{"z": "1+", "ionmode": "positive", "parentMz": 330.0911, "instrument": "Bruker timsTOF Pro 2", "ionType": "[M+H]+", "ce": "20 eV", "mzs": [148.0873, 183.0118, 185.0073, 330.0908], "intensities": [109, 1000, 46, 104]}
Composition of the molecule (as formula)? C16H15N3O3S
Peak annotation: 183.0118 C8H7O3S+; 148.0873 C8H10N3+
Propose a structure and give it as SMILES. Cc1cccc2[nH]c(NC(=O)c3ccccc3S(C)(=O)=O)nc12
